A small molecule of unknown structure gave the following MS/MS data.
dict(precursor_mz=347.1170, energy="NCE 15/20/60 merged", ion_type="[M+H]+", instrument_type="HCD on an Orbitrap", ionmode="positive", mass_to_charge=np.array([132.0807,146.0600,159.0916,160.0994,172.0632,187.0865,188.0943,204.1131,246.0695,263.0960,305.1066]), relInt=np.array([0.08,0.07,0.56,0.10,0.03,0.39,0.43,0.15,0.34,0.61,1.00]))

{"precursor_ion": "C16H19N4O3S+", "formula": "C16H18N4O3S", "rdbe": "10", "name": "N-(4-acetyl-1',5',7'-trimethyl-2'-oxospiro[1,3,4-thiadiazole-5,3'-indole]-2-yl)acetamide", "smiles": "CC(=O)NC1=NN(C(C)=O)C2(S1)C(=O)N(C)c1c(C)cc(C)cc12"}
